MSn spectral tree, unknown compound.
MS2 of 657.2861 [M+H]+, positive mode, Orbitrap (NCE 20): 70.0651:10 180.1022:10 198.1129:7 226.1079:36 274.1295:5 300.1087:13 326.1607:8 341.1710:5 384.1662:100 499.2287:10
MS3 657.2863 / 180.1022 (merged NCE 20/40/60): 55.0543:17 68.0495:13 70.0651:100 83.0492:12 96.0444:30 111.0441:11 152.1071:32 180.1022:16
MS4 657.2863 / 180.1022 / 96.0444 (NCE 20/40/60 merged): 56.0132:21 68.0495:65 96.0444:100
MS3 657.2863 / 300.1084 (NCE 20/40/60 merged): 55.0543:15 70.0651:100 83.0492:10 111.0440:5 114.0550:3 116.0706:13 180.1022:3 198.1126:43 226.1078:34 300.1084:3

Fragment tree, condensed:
C30H45N2O14+, minus C20H31NO12 gives C10H14NO2+, minus C5H8O gives C5H6NO+
C30H45N2O14+, minus C17H27NO7 gives C13H18NO7+
Chemical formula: C30H44N2O14. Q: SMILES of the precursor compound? O=C(OCOC(=O)C1CCCN1C(=O)CCCCC(=O)N1CCCC1C(=O)OCOC(=O)OC1CCOCC1)OC1CCOCC1. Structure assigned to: amyloid P-IN-1.
